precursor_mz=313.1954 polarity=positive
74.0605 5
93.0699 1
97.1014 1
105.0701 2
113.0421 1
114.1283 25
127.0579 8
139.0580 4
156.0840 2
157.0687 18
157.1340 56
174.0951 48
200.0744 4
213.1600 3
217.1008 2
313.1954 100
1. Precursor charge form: [M+H]+
2. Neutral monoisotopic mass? 312.1871
3. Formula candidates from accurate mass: C14H22F2N6 (+2.3 ppm), C16H28N2O2S (+3.1 ppm), C17H29O3P (+8.6 ppm), C15H27F3O3 (-9.9 ppm); 23 CHNOPSFCl formulas within 10 ppm
4. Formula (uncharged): C16H28N2O2S
5. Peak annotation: 174.0951 C8H16NOS+; 157.1340 C8H17N2O+; 114.1283 C7H16N+
6. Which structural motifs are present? urea; thioether
7. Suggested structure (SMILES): CCCC1(CNC(=O)NC2CCOC3(CCSC3)C2)CC1
8. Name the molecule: 1-{6-oxa-2-thiaspiro[4.5]decan-9-yl}-3-[(1-propylcyclopropyl)methyl]urea
9. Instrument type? Bruker timsTOF Pro 2
10. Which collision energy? 20 eV
11. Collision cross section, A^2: 177.8
